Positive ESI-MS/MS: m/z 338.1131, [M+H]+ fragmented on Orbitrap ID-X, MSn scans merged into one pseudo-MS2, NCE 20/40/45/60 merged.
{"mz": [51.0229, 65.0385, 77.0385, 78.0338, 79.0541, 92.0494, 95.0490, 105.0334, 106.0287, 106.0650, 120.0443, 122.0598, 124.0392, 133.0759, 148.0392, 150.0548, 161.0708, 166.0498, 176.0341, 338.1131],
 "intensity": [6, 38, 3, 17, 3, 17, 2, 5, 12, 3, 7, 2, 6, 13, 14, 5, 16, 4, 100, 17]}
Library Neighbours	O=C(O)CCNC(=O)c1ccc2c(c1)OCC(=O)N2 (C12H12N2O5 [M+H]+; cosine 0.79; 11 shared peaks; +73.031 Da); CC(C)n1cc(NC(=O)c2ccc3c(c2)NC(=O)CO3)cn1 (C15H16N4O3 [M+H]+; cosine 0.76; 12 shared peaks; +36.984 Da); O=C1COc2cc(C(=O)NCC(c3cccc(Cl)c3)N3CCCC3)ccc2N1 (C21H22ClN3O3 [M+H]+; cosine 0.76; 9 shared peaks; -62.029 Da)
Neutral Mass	337.1063
Formula	C18H15N3O4
Smiles	O=C1CCc2cc(NC(=O)c3ccc4c(c3)OCC(=O)N4)ccc2N1
